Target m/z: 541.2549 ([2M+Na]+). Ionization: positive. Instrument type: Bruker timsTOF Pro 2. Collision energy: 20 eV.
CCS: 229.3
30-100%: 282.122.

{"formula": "C14H17N3O2"}
